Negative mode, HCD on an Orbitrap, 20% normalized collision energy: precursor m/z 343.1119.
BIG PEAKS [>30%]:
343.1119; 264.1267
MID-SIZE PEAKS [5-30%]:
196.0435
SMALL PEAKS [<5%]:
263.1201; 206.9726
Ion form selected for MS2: [M-H]-
State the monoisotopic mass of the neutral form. 344.1195
Proposed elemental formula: C18H20N2O3S
Suggested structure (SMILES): CCc1ccc(NC(=O)c2ccc3c(c2)CCN3S(C)(=O)=O)cc1
